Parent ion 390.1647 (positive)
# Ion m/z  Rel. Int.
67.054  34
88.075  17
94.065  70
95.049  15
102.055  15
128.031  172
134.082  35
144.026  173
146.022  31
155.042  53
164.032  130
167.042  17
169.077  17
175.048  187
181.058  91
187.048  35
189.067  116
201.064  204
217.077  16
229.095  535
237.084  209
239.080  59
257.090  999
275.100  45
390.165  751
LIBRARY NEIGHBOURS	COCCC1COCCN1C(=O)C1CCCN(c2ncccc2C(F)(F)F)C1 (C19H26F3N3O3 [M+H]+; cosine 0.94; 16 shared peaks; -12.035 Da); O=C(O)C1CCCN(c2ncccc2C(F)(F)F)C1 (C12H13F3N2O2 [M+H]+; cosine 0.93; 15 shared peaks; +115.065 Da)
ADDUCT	[M+H]+
FORMULA	C17H22F3N3O4
SMILES	COCCN(CC(=O)O)C(=O)C1CCCN(c2ncccc2C(F)(F)F)C1
INSTRUMENT	Bruker timsTOF Pro 2
COLLISION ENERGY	20/40/60 eV combined
CCS	181.8
